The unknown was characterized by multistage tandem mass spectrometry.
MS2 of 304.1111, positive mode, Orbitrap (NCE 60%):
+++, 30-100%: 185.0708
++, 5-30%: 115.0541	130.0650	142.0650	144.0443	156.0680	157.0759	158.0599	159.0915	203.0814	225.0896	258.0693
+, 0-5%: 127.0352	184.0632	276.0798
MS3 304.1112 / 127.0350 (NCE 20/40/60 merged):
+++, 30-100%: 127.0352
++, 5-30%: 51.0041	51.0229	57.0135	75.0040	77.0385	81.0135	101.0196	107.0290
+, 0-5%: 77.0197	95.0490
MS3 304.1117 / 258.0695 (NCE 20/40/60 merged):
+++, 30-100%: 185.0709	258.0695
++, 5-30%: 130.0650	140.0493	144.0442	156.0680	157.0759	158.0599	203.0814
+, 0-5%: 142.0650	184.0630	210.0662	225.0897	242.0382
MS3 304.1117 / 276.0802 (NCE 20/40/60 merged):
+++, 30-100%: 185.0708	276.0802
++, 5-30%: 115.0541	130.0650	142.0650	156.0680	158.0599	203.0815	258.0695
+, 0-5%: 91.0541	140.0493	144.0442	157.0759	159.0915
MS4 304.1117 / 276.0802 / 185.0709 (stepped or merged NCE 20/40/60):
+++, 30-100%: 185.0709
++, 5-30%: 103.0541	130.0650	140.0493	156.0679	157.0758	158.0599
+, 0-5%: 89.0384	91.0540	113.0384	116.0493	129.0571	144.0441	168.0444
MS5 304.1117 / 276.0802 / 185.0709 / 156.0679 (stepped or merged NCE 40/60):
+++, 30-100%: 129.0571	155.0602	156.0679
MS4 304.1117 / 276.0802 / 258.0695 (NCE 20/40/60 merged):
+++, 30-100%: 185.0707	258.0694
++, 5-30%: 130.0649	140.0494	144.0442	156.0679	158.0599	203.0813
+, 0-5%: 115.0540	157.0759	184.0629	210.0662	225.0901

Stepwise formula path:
C15H18N3O2S+, minus C2H6O gives C13H12N3OS+
C15H18N3O2S+, minus C2H4 gives C13H14N3O2S+, minus H2O gives C13H12N3OS+
Which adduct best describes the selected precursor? [M+H]+. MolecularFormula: C15H17N3O2S. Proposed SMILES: CCOC(=O)c1cnc(SC)nc1Nc1ccccc1C.
